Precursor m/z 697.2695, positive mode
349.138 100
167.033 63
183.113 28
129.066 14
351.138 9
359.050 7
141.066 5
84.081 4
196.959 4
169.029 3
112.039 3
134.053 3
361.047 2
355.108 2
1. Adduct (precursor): [2M+H]+
2. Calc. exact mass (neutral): 348.1308
3. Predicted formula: C18H21FN2O2S
4. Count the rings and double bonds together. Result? 9
5. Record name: 1-(cyclopropylmethyl)-N-(8-fluoro-3,4-dihydro-2H-1-benzothiopyran-4-yl)-5-oxopyrrolidine-3-carboxamide
6. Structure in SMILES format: O=C(NC1CCSc2c(F)cccc21)C1CC(=O)N(CC2CC2)C1
7. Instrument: Bruker timsTOF Pro 2
8. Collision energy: 20/40/60 eV combined
9. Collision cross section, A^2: 252.6
